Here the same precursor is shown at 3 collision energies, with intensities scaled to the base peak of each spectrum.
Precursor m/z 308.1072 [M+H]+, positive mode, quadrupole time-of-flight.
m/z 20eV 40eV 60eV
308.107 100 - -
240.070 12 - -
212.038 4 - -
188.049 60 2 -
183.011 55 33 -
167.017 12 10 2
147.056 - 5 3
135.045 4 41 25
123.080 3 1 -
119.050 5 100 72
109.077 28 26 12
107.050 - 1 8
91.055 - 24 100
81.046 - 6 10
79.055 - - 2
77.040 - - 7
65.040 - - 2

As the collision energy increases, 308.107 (C14H18N3O3S+) gives way to 91.055 (C7H7+) as the dominant ion.
Q: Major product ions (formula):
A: 240.070 C11H14NO3S+; 183.011 C8H7O3S+; 167.017 C8H7O2S+; 119.050 C8H7O+; 109.077 C6H9N2+; 91.055 C7H7+; 81.046 C4H5N2+
Q: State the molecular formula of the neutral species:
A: C14H17N3O3S
Q: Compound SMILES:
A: O=S(=O)(NCCCn1cccn1)c1ccc2c(c1)CCO2
